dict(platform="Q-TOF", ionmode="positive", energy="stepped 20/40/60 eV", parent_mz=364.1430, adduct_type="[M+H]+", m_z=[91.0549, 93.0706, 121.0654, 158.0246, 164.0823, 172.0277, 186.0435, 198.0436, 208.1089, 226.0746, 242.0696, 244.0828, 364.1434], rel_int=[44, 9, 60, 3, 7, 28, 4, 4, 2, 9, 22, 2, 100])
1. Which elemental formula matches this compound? C18H22ClN3O3
2. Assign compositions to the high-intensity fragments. 242.0696 C10H13ClN3O2+, 226.0746 C10H13ClN3O+, 172.0277 C6H7ClN3O+, 121.0654 C8H9O+, 91.0549 C7H7+
3. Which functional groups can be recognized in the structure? methoxy; benzene ring; piperidine; aryl chloride
4. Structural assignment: COc1ccccc1COC1CCN(c2cnn(C)c(=O)c2Cl)CC1
5. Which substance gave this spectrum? 4-chloro-5-{4-[(2-methoxyphenyl)methoxy]piperidin-1-yl}-2-methyl-2,3-dihydropyridazin-3-one
